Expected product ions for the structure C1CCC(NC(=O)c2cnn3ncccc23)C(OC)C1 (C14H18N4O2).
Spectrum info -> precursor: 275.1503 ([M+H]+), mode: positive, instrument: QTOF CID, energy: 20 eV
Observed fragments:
mz[146.036]=100 C7H4N3O+
mz[163.062]=8 C7H7N4O+
mz[243.125]=36 C13H15N4O+
mz[275.151]=15 C14H19N4O2+
Ion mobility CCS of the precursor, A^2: 162.9
